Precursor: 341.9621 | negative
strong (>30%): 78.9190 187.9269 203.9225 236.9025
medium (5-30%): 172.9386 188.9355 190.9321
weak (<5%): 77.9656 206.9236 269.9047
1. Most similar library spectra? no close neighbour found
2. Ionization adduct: [M-H]-
3. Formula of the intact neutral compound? C10H12BrF2NO3S
4. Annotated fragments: 269.9047 C6H3BrF2NO2S-, 236.9025 C6H3BrFO2S-, 190.9321 C6H2BrF2-, 78.9190 Br-
5. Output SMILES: CCC(CO)NS(=O)(=O)c1ccc(F)c(Br)c1F
6. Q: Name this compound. 3-bromo-2,4-difluoro-N-[(2R)-1-hydroxybutan-2-yl]benzene-1-sulfonamide
7. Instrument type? Bruker timsTOF Pro 2
8. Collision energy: 40 eV
9. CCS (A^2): 157.7
